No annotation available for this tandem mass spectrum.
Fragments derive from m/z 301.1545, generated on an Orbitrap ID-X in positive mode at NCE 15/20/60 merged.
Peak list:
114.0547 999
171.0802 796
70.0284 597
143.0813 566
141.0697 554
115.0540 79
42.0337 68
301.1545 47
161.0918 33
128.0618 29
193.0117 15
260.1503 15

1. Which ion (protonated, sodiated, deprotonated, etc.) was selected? [M+H]+
2. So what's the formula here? C17H20N2O3
3. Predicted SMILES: COc1ccc2ccccc2c1CNC(=O)N1CCOCC1
